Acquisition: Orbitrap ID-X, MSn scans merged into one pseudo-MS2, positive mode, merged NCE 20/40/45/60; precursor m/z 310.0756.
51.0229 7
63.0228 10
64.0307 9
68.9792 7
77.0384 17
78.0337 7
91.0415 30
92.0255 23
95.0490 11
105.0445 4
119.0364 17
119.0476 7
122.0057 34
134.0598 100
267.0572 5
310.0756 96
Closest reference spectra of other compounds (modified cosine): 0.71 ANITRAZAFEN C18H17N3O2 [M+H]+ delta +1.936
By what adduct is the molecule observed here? [M+H]+
Which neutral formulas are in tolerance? C15H11N5OS (-0.3 ppm), C15H17ClNO2P (-0.7 ppm), C14H13ClFN3O2 (+0.9 ppm), C9H14Cl2FN7 (+3.7 ppm), C12H12FN5O2S (-4.0 ppm); 28 CHNOPSFCl formulas within 5 ppm
Anyone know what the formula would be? C15H11N5OS
Major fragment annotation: 95.0490 C6H7O+; 92.0255 C6H4O+; 77.0384 C6H5+; 64.0307 C5H4+; 63.0228 C5H3+
Anything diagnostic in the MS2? 77.0384 = phenyl
Connectivity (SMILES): c1cncc(-c2nn3c(-c4cccc(OC)c4)nnc3s2)c1
